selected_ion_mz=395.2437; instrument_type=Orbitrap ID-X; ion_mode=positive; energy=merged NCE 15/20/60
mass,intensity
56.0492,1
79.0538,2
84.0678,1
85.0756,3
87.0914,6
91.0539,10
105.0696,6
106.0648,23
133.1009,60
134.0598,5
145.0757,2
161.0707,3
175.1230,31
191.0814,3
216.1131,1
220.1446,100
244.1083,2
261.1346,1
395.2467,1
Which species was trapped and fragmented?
[M+H]+
Annotate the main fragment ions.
220.1446 C12H18N3O+; 175.1230 C11H15N2+; 134.0598 C8H8NO+; 133.1009 C10H13+; 106.0648 C7H8N+; 105.0696 C8H9+; 91.0539 C7H7+; 87.0914 C4H11N2+
From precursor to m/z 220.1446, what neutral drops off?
C11H13NO
Which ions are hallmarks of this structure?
91.0539 = benzyl/tropylium
Composition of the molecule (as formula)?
C23H30N4O2
Count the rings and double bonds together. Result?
11
What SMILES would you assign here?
Cc1cc(C)c(CNC(=O)N2CCN(C(C(N)=O)c3ccccc3)CC2)c(C)c1
